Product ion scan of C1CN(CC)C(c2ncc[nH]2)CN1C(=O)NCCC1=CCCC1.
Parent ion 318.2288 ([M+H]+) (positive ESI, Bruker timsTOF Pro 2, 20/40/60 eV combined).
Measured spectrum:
318.228:24[C17H28N5O+] 250.192:51[C14H24N3O+] 181.145:65[C9H17N4+] 168.114:15[C8H14N3O+] 156.113:15[C7H14N3O+] 113.108:100[C6H13N2+] 111.092:40[C6H11N2+] 111.056:18[C5H7N2O+] 84.081:27[C5H10N+] 84.068:23[C4H8N2+] 83.061:10[C4H7N2+] 69.045:7[C3H5N2+]
Ion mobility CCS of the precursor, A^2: 178.3
